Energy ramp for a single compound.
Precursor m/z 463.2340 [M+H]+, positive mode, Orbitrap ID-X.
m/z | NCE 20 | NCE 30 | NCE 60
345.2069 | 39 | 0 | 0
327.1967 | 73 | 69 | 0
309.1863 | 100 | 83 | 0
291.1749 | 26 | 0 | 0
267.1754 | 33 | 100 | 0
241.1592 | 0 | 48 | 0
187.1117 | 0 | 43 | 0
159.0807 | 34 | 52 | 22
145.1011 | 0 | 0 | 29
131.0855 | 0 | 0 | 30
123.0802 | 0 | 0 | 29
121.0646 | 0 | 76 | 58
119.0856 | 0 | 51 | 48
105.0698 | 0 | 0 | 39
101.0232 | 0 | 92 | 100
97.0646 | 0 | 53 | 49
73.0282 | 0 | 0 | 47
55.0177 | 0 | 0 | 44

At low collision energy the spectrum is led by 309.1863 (C21H25O2+); at high energy, 101.0232 (C4H5O3+) takes over.
Question: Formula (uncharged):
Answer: C25H34O8
Question: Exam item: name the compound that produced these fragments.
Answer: hydrocortisone hemisuccinate
Question: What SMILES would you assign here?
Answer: C12=CC(=O)CCC1(C)C1C(O)CC3(C)C(CCC3(O)C(=O)COC(=O)CCC(=O)O)C1CC2
